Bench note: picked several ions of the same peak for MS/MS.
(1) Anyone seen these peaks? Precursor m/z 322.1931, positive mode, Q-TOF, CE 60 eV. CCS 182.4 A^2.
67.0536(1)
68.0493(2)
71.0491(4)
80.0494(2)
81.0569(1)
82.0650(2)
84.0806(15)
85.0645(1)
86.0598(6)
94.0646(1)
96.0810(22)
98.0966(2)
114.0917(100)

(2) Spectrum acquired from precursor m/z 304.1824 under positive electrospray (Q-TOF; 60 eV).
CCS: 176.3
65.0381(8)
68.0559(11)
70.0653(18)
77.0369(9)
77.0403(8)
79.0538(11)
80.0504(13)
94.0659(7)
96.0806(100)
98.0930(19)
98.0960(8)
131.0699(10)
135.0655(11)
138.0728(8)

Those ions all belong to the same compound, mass 321.1858 from 322.1931 as [M+H]+, 321.1857 from 304.1824 as [M+H-H2O]+.
1. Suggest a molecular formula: C17H24FN3O2
2. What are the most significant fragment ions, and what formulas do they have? from the [M+H-H2O]+ precursor, 98.0960 C6H12N+, 96.0806 C6H10N+, 79.0538 C6H7+, 70.0653 C4H8N+, 65.0381 C5H5+
3. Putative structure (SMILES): O=C(CN1CCCC(O)C1)N1CCN(c2ccccc2F)CC1
